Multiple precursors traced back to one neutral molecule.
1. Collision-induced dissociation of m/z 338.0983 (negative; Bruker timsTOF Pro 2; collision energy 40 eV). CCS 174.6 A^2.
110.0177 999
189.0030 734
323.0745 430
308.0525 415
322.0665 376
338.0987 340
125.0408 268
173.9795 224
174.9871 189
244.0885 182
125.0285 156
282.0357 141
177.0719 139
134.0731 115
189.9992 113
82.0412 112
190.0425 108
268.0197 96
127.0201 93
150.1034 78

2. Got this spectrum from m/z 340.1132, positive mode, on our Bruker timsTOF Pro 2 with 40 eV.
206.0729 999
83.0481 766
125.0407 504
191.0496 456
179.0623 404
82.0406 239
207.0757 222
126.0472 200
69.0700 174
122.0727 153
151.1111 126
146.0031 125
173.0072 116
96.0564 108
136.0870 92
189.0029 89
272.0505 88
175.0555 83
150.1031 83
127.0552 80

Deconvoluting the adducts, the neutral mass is 339.1056 from 338.0983 as [M-H]-, 339.1059 from 340.1132 as [M+H]+.
- Which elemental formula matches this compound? C15H18FN3O3S
- Label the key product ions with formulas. from the [M-H]- precursor, 323.0745 C14H14FN3O3S-; 322.0665 C14H13FN3O3S-; 308.0525 C13H11FN3O3S-; 189.0030 C7H6FO3S-; 125.0408 C7H6FO-
- Structure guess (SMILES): COc1cc(S(=O)(=O)Nc2ccnn2C(C)C2CC2)ccc1F
- Identified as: N-[1-(1-cyclopropylethyl)-1H-pyrazol-5-yl]-4-fluoro-3-methoxybenzene-1-sulfonamide
